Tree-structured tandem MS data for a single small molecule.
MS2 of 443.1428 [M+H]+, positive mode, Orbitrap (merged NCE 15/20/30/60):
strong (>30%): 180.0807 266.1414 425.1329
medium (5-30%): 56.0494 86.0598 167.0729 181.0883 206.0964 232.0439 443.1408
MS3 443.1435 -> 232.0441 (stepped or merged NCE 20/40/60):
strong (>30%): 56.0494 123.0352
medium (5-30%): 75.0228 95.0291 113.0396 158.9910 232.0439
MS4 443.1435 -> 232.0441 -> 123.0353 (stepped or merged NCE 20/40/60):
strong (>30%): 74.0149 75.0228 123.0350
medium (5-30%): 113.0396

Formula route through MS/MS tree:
C23H24FN2O4S+ -(C14H13NO)-> C9H11FNO3S+ -(C6H2FO)-> C3H9NO2S+
Question: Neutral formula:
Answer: C23H23FN2O4S
Question: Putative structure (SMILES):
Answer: O=S(=O)(c1ccc(F)cc1)N(CCO)CC(O)Cn1c2ccccc2c2ccccc21
